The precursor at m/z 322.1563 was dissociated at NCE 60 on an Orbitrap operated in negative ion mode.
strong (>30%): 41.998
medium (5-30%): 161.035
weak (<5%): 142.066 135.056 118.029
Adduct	[M-H]-
Neutral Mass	323.1634
Formula	C19H21N3O2
Fragments	161.035 C8H5N2O2-, 41.998 CNO-
Rdbe	11
Smiles	CC1(C)CN(C(=O)Nc2cccc(C(N)=O)c2)C1c1ccccc1
